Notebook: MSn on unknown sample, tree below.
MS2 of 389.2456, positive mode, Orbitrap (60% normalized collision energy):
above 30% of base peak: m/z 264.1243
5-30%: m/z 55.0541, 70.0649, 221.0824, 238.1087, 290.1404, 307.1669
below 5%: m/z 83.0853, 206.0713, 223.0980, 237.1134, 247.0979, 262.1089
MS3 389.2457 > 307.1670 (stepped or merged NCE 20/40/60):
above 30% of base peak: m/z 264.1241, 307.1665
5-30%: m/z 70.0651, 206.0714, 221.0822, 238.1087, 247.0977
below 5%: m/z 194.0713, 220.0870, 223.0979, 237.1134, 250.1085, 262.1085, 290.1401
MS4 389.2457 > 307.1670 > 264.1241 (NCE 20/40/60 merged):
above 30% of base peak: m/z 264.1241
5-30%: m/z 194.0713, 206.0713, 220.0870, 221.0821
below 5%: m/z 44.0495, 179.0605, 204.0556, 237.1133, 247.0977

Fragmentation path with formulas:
C23H29N6+ -(C6H10)-> C17H19N6+ -(C2H5N)-> C15H14N5+
{"adduct": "[M+H]+", "formula": "C23H28N6", "smiles": "c1cc2c(N3CCNCC3)nc(-c3ccnc(NC4CCCCC4)c3)cc2cn1"}
